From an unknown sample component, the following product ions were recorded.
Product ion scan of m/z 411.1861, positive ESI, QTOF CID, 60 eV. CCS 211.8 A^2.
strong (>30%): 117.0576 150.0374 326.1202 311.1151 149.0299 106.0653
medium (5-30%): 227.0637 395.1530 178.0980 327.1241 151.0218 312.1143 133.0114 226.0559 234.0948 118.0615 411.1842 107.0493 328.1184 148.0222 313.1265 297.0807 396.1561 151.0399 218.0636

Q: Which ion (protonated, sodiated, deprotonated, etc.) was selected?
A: [M+H]+
Q: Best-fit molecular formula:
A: C22H26N4O2S
Q: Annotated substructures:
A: amide; benzene ring; thiazole
Q: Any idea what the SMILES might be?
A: CCc1n[nH]c(=O)c(-c2nc(-c3ccc(NC(=O)C(C)(C)C)cc3)cs2)c1CC
Q: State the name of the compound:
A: N-{4-[2-(5,6-diethyl-3-oxo-2,3-dihydropyridazin-4-yl)-1,3-thiazol-4-yl]phenyl}-2,2-dimethylpropanamide
